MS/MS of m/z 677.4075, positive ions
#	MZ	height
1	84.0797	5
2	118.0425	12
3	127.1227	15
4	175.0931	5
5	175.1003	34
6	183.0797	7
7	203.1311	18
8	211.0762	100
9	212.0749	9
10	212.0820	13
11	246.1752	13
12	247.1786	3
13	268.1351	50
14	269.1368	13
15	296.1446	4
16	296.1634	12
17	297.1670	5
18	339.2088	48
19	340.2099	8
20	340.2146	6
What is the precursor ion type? [2M+H]+
What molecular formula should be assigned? C21H26N2O2
Q: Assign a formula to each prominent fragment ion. 268.1351 C17H18NO2+, 211.0762 C14H11O2+, 127.1227 C7H15N2+
Which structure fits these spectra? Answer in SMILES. CCN1CCCN(C(=O)c2ccc(COc3ccccc3)cc2)CC1
Which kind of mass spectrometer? Bruker timsTOF Pro 2
Collision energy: 60 eV
Collision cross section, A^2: 264.5
